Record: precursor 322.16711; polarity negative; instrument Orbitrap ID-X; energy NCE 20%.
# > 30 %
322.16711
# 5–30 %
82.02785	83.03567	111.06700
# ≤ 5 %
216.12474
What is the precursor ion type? [M-H]-. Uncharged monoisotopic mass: 323.1746. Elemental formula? C18H21N5O. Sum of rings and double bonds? 11. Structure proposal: CCOc1ccc(CNc2ccc(CNc3ncn[nH]3)cc2)cc1. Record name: N-{4-[(4-ethoxybenzyl)amino]benzyl}-1H-1,2,4-triazol-5-amine.
